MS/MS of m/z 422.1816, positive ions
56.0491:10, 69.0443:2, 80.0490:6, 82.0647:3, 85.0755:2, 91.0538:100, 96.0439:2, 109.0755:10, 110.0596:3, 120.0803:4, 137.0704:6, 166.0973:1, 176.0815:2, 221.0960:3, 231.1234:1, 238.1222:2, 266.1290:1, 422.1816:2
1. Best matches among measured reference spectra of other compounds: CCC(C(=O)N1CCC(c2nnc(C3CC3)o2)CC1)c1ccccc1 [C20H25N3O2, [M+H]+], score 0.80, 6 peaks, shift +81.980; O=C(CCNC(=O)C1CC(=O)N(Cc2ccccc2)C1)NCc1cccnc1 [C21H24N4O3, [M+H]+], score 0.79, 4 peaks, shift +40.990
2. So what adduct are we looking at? [M+H]+
3. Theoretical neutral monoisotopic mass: 421.1750
4. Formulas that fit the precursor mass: C14H27N7O6S (-0.1 ppm), C18H27F3N3O3P (+0.3 ppm), C22H23N5O4 (-1.6 ppm), C15H25F6N5S (+2.0 ppm); 65 CHNOPSFCl formulas within 5 ppm
5. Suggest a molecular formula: C22H23N5O4
6. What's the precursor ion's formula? C22H24N5O4+
7. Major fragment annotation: 120.0803 C8H10N+; 91.0538 C7H7+; 80.0490 C5H6N+; 56.0491 C3H6N+
8. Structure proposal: O=C(NCC(=O)N1CC(n2cc(COc3ccccc3)nn2)C1)OCc1ccccc1
9. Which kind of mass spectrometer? Orbitrap ID-X
10. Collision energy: NCE 30%
